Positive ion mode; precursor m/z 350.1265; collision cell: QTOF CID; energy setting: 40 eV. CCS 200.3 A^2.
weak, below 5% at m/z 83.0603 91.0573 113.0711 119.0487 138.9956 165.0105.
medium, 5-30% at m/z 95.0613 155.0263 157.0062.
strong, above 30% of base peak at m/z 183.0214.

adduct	[M+H]+
formula	C17H20ClN3O3
smiles	Cn1nccc1C1OCCC1NCc1cc(Cl)c2c(c1)OCCO2
